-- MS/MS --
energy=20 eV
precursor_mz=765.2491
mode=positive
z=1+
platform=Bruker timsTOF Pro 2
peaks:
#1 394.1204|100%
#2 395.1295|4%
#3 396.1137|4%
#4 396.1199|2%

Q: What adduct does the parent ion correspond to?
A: [2M+Na]+
Q: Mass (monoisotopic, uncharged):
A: 371.1304
Q: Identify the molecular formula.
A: C19H21N3O3S
Q: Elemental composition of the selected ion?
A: C38H42N6NaO6S2+
Q: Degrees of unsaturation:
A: 11
